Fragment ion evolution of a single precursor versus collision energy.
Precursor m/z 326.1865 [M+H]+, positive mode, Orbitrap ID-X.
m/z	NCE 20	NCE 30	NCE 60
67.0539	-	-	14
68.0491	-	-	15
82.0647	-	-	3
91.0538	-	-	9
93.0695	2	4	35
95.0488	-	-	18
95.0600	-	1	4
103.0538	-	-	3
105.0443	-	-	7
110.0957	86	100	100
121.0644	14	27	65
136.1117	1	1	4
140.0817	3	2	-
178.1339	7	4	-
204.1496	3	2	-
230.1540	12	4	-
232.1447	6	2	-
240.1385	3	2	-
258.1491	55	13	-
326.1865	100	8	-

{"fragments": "258.1491 C16H20NO2+; 230.1540 C15H20NO+; 121.0644 C8H9O+; 95.0488 C6H7O+; 93.0695 C7H9+; 68.0491 C4H6N+; 67.0539 C5H7+", "formula": "C19H23N3O2", "smiles": "CC(Oc1ccccc1)C(=O)N1C2CCC1CC(n1cccn1)C2"}
